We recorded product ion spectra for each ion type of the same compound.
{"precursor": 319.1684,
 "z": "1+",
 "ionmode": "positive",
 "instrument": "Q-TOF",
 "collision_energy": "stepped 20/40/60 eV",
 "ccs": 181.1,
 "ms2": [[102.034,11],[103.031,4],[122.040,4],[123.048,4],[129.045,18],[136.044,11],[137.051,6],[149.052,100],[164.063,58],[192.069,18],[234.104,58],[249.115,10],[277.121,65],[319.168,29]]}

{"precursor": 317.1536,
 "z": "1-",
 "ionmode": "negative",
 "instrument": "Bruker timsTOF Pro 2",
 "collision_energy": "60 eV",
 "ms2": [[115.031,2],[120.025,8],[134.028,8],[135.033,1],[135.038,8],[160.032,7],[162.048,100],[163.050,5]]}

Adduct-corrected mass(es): 318.1611 from 319.1684 as [M+H]+; 318.1609 from 317.1536 as [M-H]-.
MolecularFormula:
C15H19FN6O
Peak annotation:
from the [M+H]+ precursor, 277.121 C12H14FN6O+, 192.069 C8H7FN5+, 149.052 C8H6FN2+, 136.044 C7H5FN2+, 102.034 C7H4N+
Structure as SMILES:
CC(C)n1nnnc1-c1ccc(NCC(=O)NC2CC2)cc1F
